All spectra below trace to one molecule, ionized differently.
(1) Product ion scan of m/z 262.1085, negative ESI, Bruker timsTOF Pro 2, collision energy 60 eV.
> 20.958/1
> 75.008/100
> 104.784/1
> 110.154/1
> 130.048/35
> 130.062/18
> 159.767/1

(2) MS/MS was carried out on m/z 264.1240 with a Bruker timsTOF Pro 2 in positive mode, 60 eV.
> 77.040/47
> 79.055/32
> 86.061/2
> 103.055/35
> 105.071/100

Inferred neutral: 263.1158 from 262.1085 as [M-H]-, 263.1167 from 264.1240 as [M+H]+
1. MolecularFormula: C14H17NO4
2. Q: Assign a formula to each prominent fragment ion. from the [M+H]+ precursor, 105.071 C8H9+; 103.055 C8H7+; 79.055 C6H7+; 77.040 C6H5+
3. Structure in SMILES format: CC(C(=O)NC1CCOC1C(=O)O)c1ccccc1
4. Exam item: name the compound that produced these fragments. (2RS,3SR)-3-[(2R)-2-phenylpropanamido]oxolane-2-carboxylic acid
